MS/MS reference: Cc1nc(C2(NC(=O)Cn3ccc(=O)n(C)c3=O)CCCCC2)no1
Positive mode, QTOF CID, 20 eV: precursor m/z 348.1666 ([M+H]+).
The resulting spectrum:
s 30-100%: 123.093 [C7H11N2+] 167.046 [C7H7N2O3+] 184.073 [C7H10N3O3+] | m 5-30%: 98.097 [C6H12N+] 139.051 [C6H7N2O2+] 165.103 [C9H13N2O+] 182.130 [C9H16N3O+] 306.157 [C14H20N5O3+] 348.166 [C16H22N5O4+] | w 0-5%: 81.071 [C6H9+] 82.029
CCS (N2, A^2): 177.8
